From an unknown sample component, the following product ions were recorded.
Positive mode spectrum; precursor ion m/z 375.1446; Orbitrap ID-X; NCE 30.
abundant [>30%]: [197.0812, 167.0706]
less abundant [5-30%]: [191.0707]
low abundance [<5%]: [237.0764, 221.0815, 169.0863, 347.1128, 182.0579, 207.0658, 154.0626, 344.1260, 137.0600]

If [M+H]+ is correct, the neutral compound is 375.1446 - 1.0073 = 374.1373 Da.
Candidates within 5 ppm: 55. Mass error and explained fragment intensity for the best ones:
C13H22N6O5S +0.2 ppm, 97%
C11H24F2N6O2S2 +0.8 ppm, 97%
C17H23FO8 -1.0 ppm, 97%
C20H22O7 +2.1 ppm, 100%
C18H24F2O4S +2.6 ppm, 100%
Parsimony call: C20H22O7 (+2.1 ppm, RDBE 10) beats C18H24F2O4S, which covers the fragments equally but needs more heteroatom kinds.
Annotated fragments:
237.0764 C12H13O5+, loss of C8H10O2
221.0815 C12H13O4+, loss of C8H10O3
197.0812 C10H13O4+, loss of C10H10O3
191.0707 C11H11O3+, loss of C9H12O4
169.0863 C9H13O3+, loss of C11H10O4
167.0706 C9H11O3+, loss of C11H12O4
Give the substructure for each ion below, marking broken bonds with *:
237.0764 *OCC1c2cc(OC)c(OC)c(OC)c2OC1*
221.0815 *CC1c2cc(OC)c(OC)c(OC)c2OC1*
191.0707 *C1COc2cc(OC)c(OC)cc2C1*
Here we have 2,3,8,9,10-pentamethoxy-6a,11a-dihydro-6H-[1]benzofuro[3,2-c]chromene, C20H22O7, whose SMILES is COc1cc2c(cc1OC)C1Oc3c(cc(OC)c(OC)c3OC)C1CO2.
What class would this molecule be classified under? Furanoisoflavonoids
